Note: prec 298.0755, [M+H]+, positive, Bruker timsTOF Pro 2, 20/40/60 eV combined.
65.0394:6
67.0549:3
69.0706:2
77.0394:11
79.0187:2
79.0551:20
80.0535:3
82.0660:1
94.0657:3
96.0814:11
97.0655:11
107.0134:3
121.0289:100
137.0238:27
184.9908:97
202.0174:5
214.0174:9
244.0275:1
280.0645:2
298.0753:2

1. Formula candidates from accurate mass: C8H10F3N5O4 (-0.9 ppm), C14H17ClNO2P (-1.1 ppm), C13H15NO5S (+3.8 ppm), C16H12ClN3O (+4.5 ppm); 43 CHNOPSFCl formulas within 10 ppm
2. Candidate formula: C13H15NO5S
3. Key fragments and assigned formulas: 184.9908 C7H5O4S+; 121.0289 C7H5O2+; 97.0655 C6H9O+; 96.0814 C6H10N+; 79.0551 C6H7+
4. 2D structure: O=S(=O)(c1ccc2c(c1)OCO2)N1CC2C(CO)C2C1
